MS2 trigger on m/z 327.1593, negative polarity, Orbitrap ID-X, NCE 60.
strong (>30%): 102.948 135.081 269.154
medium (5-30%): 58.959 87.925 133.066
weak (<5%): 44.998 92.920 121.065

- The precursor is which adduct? [M-H]-
- Anyone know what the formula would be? C20H24O4
- Chemotaxonomic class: Benzene and substituted derivatives / Diphenylmethanes
- Title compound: Sobetirome
- Proposed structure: Cc1cc(OCC(=O)O)cc(C)c1Cc1ccc(O)c(C(C)C)c1
